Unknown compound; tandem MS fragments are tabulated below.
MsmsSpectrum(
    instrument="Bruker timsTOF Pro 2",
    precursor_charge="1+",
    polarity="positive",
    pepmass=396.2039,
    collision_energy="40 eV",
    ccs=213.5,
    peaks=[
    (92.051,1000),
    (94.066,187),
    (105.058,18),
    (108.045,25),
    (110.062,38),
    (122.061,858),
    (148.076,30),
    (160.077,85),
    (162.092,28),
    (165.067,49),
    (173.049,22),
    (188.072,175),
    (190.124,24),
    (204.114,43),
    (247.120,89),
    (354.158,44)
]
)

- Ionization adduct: [M+H]+
- exact_mass_neutral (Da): 395.1957
- m/z 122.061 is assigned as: C7H8NO+
- Formula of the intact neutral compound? C21H25N5O3
- Unsaturation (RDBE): 12
- What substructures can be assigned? amide; methoxy; benzene ring; pyridine
- SMILES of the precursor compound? CCc1c(C(=O)NCc2cccnc2OC)nnn1-c1ccc(OC(C)C)cc1
- Common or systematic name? 5-ethyl-N-[(2-methoxypyridin-3-yl)methyl]-1-[4-(propan-2-yloxy)phenyl]-1H-1,2,3-triazole-4-carboxamide
